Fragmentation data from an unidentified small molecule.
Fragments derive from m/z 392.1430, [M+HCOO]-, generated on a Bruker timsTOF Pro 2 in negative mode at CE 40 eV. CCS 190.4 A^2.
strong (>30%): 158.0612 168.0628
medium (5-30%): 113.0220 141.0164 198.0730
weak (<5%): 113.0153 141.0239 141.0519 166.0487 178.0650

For [M+HCOO]- the neutral molecule weighs 392.1430 - 44.9982 = 347.1448.
Formula: C18H19F2N3O2, +0.8 ppm, RDBE 10 (one of 61 candidates at 10 ppm).
Assigned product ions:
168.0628 C9H8F2N-, loss of C10H12N2O4
166.0487 C9H6F2N-, loss of C10H14N2O4
158.0612 C10H8NO-, loss of C9H12F2N2O3
141.0164 C7H3F2O-, loss of C12H17N3O3
113.0220 C6H3F2-, loss of C13H17N3O4
Which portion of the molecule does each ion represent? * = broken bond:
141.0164 *OC(*)c1ccc(F)c(F)c1
113.0220 *c1ccc(F)c(F)c1
Solution: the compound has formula C18H19F2N3O2 and SMILES CC(NC(=O)N1CCOC(c2ccc(F)c(F)c2)C1)c1cccnc1.
